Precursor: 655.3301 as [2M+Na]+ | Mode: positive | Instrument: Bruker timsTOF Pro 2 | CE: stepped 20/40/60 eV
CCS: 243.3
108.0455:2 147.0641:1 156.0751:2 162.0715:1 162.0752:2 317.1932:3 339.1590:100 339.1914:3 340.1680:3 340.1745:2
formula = C17H21FN4O
smiles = Cc1cc(NC(=O)N2CCCC2Cc2ccc(F)cc2)n(C)n1
